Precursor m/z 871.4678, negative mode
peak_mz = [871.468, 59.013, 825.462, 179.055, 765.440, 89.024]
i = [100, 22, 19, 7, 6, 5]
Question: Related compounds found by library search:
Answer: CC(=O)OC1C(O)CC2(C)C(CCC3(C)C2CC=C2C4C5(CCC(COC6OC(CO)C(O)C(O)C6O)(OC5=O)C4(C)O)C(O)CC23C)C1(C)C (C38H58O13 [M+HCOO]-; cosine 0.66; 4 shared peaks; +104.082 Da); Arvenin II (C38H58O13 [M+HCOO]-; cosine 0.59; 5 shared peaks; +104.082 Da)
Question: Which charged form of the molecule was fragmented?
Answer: [M+HCOO]-
Question: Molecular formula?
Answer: C43H70O15
Question: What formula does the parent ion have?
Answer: C44H71O17-
Question: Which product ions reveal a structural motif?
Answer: 59.013 = acetate or sugar cross-ring ion
Question: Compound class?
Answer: Lipids and lipid-like molecules > Steroids and steroid derivatives > Steroidal glycosides
Question: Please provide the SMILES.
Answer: OCC1OC(OC2CC3C4(C)CC(O)C(C5(C)CCC(C(C)(C)O)O5)C4(C)CCC34CC43CCC(OC4OCC(O)C(O)C4OC(C)=O)C(C)(C)C23)C(O)C(O)C1O
Question: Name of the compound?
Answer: Astragaloside II
Question: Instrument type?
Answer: Orbitrap ID-X
Question: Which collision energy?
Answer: NCE 20
